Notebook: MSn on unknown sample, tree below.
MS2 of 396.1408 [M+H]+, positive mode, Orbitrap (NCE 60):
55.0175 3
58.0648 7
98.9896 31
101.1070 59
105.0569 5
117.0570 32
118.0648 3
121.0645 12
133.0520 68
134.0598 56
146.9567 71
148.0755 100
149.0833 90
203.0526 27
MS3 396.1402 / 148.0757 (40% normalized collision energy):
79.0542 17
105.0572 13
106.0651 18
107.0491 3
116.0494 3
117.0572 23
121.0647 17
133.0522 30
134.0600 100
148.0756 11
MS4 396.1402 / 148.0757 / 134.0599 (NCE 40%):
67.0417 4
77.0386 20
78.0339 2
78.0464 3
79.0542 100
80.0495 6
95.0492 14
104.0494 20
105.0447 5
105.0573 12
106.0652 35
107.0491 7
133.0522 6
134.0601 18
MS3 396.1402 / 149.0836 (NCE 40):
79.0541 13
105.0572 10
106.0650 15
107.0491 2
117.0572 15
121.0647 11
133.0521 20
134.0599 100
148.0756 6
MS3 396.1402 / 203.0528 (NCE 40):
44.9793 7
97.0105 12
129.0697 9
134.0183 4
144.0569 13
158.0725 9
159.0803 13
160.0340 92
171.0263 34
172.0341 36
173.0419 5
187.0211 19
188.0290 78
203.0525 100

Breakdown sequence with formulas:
C18H26N3O3S2+, minus C9H16N2O2S2 gives C9H10NO+, minus CH2 gives C8H8NO+
C18H26N3O3S2+, minus C9H15N2O2S2 gives C9H11NO+
formula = C18H25N3O3S2
smiles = COc1ccc(C(CNS(=O)(=O)c2cccs2)N2CCN(C)CC2)cc1
